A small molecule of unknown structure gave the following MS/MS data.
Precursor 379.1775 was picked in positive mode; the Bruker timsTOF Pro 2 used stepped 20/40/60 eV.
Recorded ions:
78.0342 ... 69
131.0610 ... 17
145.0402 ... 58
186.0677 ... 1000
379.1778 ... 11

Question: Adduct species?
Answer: [M+H]+
Question: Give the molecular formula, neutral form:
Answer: C21H22N4O3
Question: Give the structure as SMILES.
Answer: CCOC(=O)C(Cc1ccccc1)NC(=O)c1cnn(-c2ccccn2)c1C
